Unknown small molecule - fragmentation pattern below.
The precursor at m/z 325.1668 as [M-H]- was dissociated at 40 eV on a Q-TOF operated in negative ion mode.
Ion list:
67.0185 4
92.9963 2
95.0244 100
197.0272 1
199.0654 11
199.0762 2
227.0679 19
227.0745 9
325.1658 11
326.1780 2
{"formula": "C18H22N4O2", "smiles": "CC1CCCN(Cc2ccc(NC(=O)c3ccc(=O)[nH]n3)cc2)C1"}
